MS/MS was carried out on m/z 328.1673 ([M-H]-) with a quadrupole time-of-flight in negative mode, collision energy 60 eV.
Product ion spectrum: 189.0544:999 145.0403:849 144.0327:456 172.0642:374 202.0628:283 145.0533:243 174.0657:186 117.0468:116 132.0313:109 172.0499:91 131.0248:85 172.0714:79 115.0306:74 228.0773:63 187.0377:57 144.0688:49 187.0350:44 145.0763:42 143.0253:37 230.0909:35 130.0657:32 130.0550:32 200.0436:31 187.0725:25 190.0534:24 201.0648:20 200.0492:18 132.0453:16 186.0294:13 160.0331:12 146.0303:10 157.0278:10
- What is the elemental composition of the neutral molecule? C18H23N3O3
- Suggested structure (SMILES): CN(C(=O)c1ccc2c(c1)[nH]c(=O)n2C1CC1)C1(C)CCOCC1
